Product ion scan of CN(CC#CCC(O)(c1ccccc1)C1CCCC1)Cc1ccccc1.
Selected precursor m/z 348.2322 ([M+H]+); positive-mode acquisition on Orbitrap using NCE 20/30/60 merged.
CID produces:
(44.0492, 8) <C2H6N+>, (65.0382, 2) <C5H5+>, (69.0695, 2) <C5H9+>, (79.0539, 3) <C6H7+>, (91.0538, 100) <C7H7+>, (107.0487, 3) <C7H7O+>, (120.0802, 6) <C8H10N+>, (129.0694, 6) <C10H9+>, (134.0959, 9) <C9H12N+>, (157.1006, 5) <C12H13+>,
(174.1273, 3) <C12H16N+>, (175.1115, 2) <C12H15O+>, (330.2215, 45) <C24H28N+>
